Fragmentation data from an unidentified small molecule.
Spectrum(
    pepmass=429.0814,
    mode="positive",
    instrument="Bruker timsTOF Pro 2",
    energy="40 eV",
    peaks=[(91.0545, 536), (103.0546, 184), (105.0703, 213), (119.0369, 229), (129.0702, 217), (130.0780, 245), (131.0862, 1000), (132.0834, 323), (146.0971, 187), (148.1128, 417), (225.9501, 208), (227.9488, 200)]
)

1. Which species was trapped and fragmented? [M+H]+
2. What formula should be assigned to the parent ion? C21H22BrN2O3+
3. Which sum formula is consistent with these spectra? C21H21BrN2O3
4. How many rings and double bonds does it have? 12
5. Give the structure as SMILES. c1(C2(CNC(=O)COc3c(Br)cc(C#N)cc3OCC)CC2)ccccc1
